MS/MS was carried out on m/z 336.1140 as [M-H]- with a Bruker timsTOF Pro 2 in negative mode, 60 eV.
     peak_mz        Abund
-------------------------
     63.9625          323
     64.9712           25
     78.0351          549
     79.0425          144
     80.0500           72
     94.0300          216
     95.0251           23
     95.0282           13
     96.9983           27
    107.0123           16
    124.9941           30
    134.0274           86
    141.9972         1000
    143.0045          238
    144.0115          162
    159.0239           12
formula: C14H19N5O3S
groups: amide, sulfonamide, pyrrolidine, pyrazole
smiles: Cn1cc(NC(=O)c2cc(S(=O)(=O)N3CCCC3)cn2C)cn1
